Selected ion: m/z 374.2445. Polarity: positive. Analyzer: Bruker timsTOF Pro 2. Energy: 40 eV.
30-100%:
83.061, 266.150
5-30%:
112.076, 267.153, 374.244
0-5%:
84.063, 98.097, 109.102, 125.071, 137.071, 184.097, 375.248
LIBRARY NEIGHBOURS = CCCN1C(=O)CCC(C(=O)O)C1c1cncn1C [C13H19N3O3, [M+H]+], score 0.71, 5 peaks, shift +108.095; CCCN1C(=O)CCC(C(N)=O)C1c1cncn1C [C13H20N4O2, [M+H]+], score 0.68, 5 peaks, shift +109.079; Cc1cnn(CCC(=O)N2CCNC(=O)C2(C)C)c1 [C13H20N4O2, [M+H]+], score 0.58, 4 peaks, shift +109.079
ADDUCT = [M+H]+
NEUTRAL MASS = 373.2365
CANDIDATE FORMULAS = C13H33ClFN7O2 (+1.1 ppm), C21H31N3O3 (+1.8 ppm), C19H33F2N3S (+2.4 ppm), C13H32FN5O6 (+9.5 ppm); 29 CHNOPSFCl formulas within 10 ppm
FORMULA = C21H31N3O3
PRECURSOR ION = C21H32N3O3+
FRAGMENTS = 266.150 C13H20N3O3+, 137.071 C7H9N2O+, 125.071 C6H9N2O+, 112.076 C6H10NO+, 83.061 C4H7N2+
SMILES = CCCN1C(=O)CCC(C(=O)OCC2CC3CCCC32)C1c1cncn1C
